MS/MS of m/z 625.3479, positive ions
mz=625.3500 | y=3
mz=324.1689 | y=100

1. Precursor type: [2M+Na]+
2. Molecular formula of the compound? C17H23N3O2
3. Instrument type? Bruker timsTOF Pro 2
4. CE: 20 eV
5. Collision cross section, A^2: 263.6
